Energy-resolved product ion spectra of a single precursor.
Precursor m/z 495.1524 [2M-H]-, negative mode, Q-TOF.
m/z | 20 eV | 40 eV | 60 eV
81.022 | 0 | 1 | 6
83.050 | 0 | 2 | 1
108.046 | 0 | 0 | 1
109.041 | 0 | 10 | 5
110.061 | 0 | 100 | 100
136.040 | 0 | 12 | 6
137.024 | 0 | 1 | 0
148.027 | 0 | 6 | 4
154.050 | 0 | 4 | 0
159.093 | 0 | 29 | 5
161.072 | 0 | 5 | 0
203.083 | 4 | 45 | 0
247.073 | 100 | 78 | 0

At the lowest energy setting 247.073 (C12H11N2O4-) is the base peak; at the highest, 110.061 (C6H8NO-) is.
fragments	247.073 C12H11N2O4-, 203.083 C11H11N2O2-, 159.093 C10H11N2-, 136.040 C7H6NO2-, 110.061 C6H8NO-
formula	C12H12N2O4
smiles	Cc1oc(CNC(=O)c2ccc[nH]2)cc1C(=O)O
